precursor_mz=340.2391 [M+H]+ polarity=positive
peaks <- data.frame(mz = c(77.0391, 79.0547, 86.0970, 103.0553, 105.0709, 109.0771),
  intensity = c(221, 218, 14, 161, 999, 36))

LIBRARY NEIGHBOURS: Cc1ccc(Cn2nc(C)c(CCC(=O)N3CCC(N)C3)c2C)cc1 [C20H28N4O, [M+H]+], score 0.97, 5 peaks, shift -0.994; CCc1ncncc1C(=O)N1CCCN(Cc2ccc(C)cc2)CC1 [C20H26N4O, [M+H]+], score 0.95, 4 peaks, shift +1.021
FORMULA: C21H29N3O
FRAGMENTS: 109.0771 C6H9N2+; 105.0709 C8H9+; 103.0553 C8H7+; 79.0547 C6H7+; 77.0391 C6H5+
DIAGNOSTIC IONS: 77.0391 = phenyl
GROUPS: amide; benzene ring; piperidine; pyrazole
NAME: 3-{3,5-dimethyl-1-[(4-methylphenyl)methyl]-1H-pyrazol-4-yl}-1-(piperidin-1-yl)propan-1-one
SMILES: Cc1ccc(Cn2nc(C)c(CCC(=O)N3CCCCC3)c2C)cc1
INSTRUMENT: Bruker timsTOF Pro 2
COLLISION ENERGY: 60 eV
CCS: 190.7
